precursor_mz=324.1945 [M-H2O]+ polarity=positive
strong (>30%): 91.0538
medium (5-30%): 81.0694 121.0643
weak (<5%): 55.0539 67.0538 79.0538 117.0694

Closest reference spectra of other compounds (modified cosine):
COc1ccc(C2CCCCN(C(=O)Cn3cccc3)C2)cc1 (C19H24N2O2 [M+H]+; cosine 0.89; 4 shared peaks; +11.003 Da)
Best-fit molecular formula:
C19H26N4O2
Give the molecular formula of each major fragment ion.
121.0643 C8H9O+, 117.0694 C9H9+, 91.0538 C7H7+, 81.0694 C6H9+
Instrument:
Orbitrap ID-X
Energy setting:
NCE 60%
